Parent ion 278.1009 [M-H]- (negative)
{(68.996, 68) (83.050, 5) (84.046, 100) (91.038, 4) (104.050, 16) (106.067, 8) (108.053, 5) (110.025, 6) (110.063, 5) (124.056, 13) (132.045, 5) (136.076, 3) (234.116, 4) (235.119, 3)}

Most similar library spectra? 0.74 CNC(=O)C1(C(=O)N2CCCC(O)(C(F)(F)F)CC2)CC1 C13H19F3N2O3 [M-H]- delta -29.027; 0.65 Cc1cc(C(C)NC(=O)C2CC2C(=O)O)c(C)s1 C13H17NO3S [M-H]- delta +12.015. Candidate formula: C12H16F3NO3. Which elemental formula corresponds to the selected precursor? C12H15F3NO3-. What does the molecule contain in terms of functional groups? carboxylic acid, amide, trifluoromethyl. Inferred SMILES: O=C(O)C1CC1C(=O)NC1CCCC(C(F)(F)F)C1. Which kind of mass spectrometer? Bruker timsTOF Pro 2. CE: 60 eV. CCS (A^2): 163.3.
